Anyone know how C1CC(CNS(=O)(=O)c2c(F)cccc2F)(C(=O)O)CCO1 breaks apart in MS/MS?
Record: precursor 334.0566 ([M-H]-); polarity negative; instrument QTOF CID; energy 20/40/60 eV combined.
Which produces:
77.965 36
93.014 4
113.020 4
171.987 13
191.994 100
334.056 25
Collision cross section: 167.9
